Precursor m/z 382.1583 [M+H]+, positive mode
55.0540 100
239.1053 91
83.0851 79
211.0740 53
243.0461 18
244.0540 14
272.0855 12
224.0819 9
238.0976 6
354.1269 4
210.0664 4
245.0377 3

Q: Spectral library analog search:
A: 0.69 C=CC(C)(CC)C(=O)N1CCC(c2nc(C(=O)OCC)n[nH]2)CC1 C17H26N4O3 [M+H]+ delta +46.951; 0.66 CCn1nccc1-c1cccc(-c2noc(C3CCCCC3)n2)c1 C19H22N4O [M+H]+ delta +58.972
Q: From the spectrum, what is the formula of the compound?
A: C21H23N3O2S
Q: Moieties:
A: amide; lactam; benzene ring; pyridine
Q: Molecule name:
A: N-(6-ETHYL-5-OXO-5,6-DIHYDROPYRIDO[2,3-B][1,5]BENZOTHIAZEPIN-9-YL)CYCLOHEXANECARBOXAMIDE
Q: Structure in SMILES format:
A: CCN1C(=O)c2cccnc2Sc2cc(NC(=O)C3CCCCC3)ccc21
Q: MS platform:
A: Orbitrap ID-X
Q: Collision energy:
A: NCE 60%
